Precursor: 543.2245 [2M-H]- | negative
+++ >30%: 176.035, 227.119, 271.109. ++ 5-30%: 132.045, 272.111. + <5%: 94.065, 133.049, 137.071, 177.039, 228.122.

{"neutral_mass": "272.1161", "formula": "C15H16N2O3", "precursor_ion": "C30H31N4O6-", "fragments": "271.109 C15H15N2O3-, 227.119 C14H15N2O-, 176.035 C9H6NO3-, 132.045 C8H6NO-", "rdbe": "9", "name": "5-(1-cyanocyclopentaneamido)-2-methylbenzoic acid", "smiles": "Cc1ccc(NC(=O)C2(C#N)CCCC2)cc1C(=O)O", "instrument": "Bruker timsTOF Pro 2", "collision_energy": "stepped 20/40/60 eV", "ccs": "236.4"}
